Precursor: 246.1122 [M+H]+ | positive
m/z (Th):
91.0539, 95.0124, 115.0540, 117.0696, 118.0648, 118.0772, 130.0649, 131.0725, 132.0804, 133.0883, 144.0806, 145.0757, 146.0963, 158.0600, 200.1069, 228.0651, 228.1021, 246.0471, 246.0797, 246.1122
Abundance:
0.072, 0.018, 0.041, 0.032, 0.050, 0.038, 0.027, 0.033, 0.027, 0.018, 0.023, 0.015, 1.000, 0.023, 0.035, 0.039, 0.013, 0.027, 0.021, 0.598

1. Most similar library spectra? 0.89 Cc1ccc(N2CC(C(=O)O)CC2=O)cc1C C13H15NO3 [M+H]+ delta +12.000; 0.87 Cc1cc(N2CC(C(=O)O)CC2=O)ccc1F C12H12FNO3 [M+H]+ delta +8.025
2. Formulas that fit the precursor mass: C12H17F2NS (-0.2 ppm), C14H15NO3 (-1.1 ppm), C9H16ClN5O (+2.4 ppm), C8H16N5O2P (+3.1 ppm); 8 CHNOPSFCl formulas within 5 ppm
3. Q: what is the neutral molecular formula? C14H15NO3
4. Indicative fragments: 91.0539 = benzyl/tropylium
5. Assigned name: 1-(2,3-dihydro-1H-inden-5-yl)-5-oxopyrrolidine-3-carboxylic acid
6. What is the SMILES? O=C(O)C1CC(=O)N(c2ccc3c(c2)CCC3)C1
7. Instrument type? Orbitrap ID-X
8. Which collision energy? stepped or merged NCE 20/45/60
